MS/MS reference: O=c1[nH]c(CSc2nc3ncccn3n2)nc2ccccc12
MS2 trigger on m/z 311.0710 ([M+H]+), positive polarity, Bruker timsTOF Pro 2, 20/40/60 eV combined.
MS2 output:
<peak_list>
<ion productMz="104.050" y="0.04"/>
<ion productMz="120.045" y="0.07"/>
<ion productMz="121.051" y="0.12" annotation="C5H5N4+"/>
<ion productMz="129.045" y="0.05" annotation="C8H5N2+"/>
<ion productMz="130.029" y="0.14" annotation="C8H4NO+"/>
<ion productMz="132.045" y="0.08"/>
<ion productMz="147.056" y="0.34" annotation="C8H7N2O+"/>
<ion productMz="160.063" y="0.04"/>
<ion productMz="165.024" y="0.05" annotation="C6H5N4S+"/>
<ion productMz="191.028" y="0.75" annotation="C9H7N2OS+"/>
<ion productMz="278.091" y="0.15"/>
<ion productMz="311.072" y="1.00" annotation="C14H11N6OS+"/>
</peak_list>
CCS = 166.0
